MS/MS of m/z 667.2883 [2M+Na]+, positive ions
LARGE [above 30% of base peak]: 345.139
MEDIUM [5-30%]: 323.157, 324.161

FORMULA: C17H20F2N2O2
INSTRUMENT: Bruker timsTOF Pro 2
COLLISION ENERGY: 20 eV
CCS: 251.2
